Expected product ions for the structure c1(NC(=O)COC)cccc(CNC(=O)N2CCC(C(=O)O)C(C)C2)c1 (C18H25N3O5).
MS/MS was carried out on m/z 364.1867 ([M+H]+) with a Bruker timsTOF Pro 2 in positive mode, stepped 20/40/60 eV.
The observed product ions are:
- M [5-30%]: 150.092 [C9H12NO+], 170.082 [C8H12NO3+], 178.087 [C10H12NO2+], 195.113 [C10H15N2O2+], 364.188 [C18H26N3O5+]
- S [30-100%]: 98.097 [C6H12N+], 126.092 [C7H12NO+], 144.103 [C7H14NO2+]
